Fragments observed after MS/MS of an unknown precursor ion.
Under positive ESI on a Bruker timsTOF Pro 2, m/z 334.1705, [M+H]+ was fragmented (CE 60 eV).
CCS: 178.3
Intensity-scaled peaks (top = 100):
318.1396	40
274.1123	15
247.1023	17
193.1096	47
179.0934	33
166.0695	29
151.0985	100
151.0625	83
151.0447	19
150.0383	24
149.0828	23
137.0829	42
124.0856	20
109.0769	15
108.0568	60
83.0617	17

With [M+H]+ as the ion type, we get M = 334.1705 - 1.0073 = 333.1632.
Mass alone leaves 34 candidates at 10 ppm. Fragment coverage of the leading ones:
C13H24FN5O2S -0.8 ppm, 88%
C14H28N3O2PS -2.3 ppm, 87%
C16H23N5OS +2.7 ppm, 94%
C13H21F2N5O3 +5.9 ppm, 85%
Fragment-based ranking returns C16H23N5OS; error = +2.7 ppm, RDBE = 8.
Taking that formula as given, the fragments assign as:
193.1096 C9H13N4O+, loss of C7H11NS
151.0985 C7H11N4+, loss of C9H13NOS
151.0625 C6H7N4O+, loss of C10H17NS
137.0829 C6H9N4+, loss of C10H15NOS
108.0568 C5H6N3+, loss of C11H18N2OS
Annotation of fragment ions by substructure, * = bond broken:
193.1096 *C1CN(c2cc(C)nc(N)n2)CCO1
108.0568 *c1cc(C)nc(N)n1
We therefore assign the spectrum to Cc1cc(N2CCOC(c3nc(C(C)(C)C)cs3)C2)nc(N)n1, a compound of formula C16H23N5OS.
